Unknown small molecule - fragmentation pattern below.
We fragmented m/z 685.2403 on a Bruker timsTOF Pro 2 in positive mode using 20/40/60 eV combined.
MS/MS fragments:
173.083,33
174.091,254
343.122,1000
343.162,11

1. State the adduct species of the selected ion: [2M+H]+
2. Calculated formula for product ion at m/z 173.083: C9H9N4+
3. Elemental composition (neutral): C17H18N4O2S
4. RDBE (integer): 11
5. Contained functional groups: aniline nitrogen; sulfonamide; benzene ring
6. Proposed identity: 2,5-dimethyl-N-[3-(1-methyl-1H-1,2,4-triazol-3-yl)phenyl]benzene-1-sulfonamide
7. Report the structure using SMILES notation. c1ccc(-c2ncn(C)n2)cc1NS(=O)(=O)c1cc(C)ccc1C
